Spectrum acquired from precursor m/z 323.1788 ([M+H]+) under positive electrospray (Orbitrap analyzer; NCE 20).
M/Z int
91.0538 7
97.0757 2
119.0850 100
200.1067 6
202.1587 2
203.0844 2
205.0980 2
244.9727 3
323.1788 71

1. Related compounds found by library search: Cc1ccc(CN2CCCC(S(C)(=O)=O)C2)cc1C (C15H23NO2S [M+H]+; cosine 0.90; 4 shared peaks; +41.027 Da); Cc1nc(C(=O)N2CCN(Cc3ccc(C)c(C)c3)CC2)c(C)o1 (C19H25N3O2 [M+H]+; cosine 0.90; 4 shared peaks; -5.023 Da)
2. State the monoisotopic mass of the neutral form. 322.1715
3. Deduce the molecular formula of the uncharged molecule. C17H26N2O2S
4. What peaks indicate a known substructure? 91.0538 = benzyl/tropylium
5. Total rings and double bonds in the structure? 6
6. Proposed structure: Cc1ccc(C)c(CN2CCCC(NS(=O)(=O)C3CC3)C2)c1
